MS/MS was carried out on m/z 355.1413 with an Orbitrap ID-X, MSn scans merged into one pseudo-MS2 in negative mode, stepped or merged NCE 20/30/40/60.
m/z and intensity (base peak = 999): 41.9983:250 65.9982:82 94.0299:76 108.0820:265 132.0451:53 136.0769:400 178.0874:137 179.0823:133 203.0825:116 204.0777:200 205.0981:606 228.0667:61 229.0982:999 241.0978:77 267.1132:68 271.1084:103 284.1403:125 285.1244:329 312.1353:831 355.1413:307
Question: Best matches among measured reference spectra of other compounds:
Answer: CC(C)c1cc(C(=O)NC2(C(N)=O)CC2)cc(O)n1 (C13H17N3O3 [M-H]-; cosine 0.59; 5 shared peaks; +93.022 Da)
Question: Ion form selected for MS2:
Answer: [M-H]-
Question: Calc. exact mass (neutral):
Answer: 356.1485
Question: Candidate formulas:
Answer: C18H20N4O4 (+0.3 ppm), C10H24N6O6S (+2.2 ppm), C13H29ClN4OS2 (+4.1 ppm); 36 CHNOPSFCl formulas within 5 ppm
Question: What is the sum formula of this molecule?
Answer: C18H20N4O4
Question: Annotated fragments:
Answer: 312.1353 C17H18N3O3-, 229.0982 C13H13N2O2-, 205.0981 C11H13N2O2-, 204.0777 C10H10N3O2-, 178.0874 C10H12NO2-, 136.0769 C8H10NO-, 108.0820 C7H10N-, 41.9983 CNO-
Question: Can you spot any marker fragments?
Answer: 41.9983 = cyanate
Question: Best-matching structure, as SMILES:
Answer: O=C(c1cc(C(C)C)[nH]c(=O)c1)N1CC2CC1C2c1ocnc1C(N)=O
Question: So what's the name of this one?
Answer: 5-{2-[2-hydroxy-6-(propan-2-yl)pyridine-4-carbonyl]-2-azabicyclo[2.1.1]hexan-5-yl}-1,3-oxazole-4-carboxamide
